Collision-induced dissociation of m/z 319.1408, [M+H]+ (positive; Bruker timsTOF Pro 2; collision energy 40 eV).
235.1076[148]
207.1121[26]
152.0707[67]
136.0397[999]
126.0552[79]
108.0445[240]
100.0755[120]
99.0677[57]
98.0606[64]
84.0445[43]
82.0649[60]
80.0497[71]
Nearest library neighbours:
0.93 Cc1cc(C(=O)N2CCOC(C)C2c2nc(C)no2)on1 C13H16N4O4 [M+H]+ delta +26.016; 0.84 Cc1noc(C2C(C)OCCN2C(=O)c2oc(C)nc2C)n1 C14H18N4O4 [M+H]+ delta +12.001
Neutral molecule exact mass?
318.1328
Candidate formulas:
C15H24ClFN2S (+0.8 ppm), C15H18N4O4 (+2.3 ppm), C16H19FN4S (+6.5 ppm); 44 CHNOPSFCl formulas within 10 ppm
Elemental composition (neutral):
C15H18N4O4
Which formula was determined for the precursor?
C15H19N4O4+
Structure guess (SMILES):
Cc1noc(C2C(C)OCCN2C(=O)c2cc(C3CC3)no2)n1
Which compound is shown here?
(2R,3S)-4-(3-cyclopropyl-1,2-oxazole-5-carbonyl)-2-methyl-3-(3-methyl-1,2,4-oxadiazol-5-yl)morpholine
